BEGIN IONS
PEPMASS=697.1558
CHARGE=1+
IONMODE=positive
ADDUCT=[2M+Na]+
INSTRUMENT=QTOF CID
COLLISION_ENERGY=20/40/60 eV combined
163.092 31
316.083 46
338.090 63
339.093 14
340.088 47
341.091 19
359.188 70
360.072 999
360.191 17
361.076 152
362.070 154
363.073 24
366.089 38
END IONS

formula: C15H16ClN3O4
precursor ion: C30H32Cl2N6NaO8+
